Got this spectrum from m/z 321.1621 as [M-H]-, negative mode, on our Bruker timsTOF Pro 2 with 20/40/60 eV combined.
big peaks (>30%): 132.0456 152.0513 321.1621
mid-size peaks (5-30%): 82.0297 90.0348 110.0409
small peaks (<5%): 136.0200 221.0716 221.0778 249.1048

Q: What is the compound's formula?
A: C17H23FN2O3
Q: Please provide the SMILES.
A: C(=O)(NC1CC(C)(OC)C1(C)C)c1cc(NC(C)=O)ccc1F
